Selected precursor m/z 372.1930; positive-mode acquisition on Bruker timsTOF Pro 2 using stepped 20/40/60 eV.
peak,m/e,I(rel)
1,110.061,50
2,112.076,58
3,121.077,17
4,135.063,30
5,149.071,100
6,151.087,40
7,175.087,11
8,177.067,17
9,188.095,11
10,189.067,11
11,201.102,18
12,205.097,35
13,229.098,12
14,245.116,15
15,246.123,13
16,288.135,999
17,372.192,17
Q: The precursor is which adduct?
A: [M+H]+
Q: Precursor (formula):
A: C20H26N3O4+
Q: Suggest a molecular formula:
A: C20H25N3O4
Q: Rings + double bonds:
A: 10
Q: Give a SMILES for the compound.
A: Cc1noc(C)c1CC(=O)Nc1ccc2c(c1)N(C(=O)C(C)(C)C)CCO2
